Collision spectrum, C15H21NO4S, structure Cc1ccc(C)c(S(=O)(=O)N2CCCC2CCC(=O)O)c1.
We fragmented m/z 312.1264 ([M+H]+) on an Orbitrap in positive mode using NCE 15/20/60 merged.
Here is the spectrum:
79.0539 38 C6H7+
95.0487 12 C6H7O+
103.0538 19 C8H7+
105.0695 100 C8H9+
123.0802 50
124.0755 10 C7H10NO+
169.0316 43 C8H9O2S+
294.1160 87 C15H20NO3S+
